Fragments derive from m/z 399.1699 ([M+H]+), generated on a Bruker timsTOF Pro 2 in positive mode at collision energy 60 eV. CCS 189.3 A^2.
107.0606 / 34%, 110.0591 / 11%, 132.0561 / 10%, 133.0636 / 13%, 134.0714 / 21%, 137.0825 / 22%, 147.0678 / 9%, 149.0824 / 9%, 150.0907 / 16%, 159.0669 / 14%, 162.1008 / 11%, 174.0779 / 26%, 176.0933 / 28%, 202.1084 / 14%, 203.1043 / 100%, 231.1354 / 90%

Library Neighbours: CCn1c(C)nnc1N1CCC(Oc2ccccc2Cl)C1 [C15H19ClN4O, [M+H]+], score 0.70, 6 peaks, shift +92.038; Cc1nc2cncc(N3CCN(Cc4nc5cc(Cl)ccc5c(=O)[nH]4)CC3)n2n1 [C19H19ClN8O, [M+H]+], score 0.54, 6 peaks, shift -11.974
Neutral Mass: 398.1622
Formula: C20H23ClN6O
Fragments: 231.1354 C11H15N6+; 203.1043 C9H11N6+; 176.0933 C8H10N5+; 174.0779 C8H8N5+; 107.0606 C6H7N2+
Smiles: CCn1c(CCc2cncnc2)nnc1N1CCC(Oc2ccccc2Cl)C1
